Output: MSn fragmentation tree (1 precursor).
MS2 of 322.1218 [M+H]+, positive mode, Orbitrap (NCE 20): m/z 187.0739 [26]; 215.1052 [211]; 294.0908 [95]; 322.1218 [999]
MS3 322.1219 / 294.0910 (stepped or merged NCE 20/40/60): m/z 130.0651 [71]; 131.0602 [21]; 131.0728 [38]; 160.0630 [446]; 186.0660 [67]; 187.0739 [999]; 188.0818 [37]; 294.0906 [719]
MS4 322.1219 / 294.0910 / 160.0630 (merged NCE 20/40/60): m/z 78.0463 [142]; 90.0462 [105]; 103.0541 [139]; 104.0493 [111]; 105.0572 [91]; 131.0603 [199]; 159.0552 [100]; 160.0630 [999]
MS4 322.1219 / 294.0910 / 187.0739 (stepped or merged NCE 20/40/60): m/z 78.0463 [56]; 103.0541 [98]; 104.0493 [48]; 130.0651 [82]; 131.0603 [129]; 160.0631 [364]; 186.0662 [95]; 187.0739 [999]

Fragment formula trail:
C15H20N3O3S+, minus C2H4 gives C13H16N3O3S+, minus C3H7O2S gives C10H9N3O+
1. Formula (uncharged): C15H19N3O3S
2. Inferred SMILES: CCCS(=O)(=O)Nc1cccc(-c2ccc(OCC)nn2)c1
